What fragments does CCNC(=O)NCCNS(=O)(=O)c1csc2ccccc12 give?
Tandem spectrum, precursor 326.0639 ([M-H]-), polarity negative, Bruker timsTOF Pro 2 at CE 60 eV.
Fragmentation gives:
30-100%:
133.0113 [C8H5S-], 135.0275 [C8H7S-]
5-30%:
77.9655 [NO2S-], 147.0156
0-5%:
63.9622 [O2S-], 64.9705 [HO2S-], 211.9835 [C8H6NO2S2-]
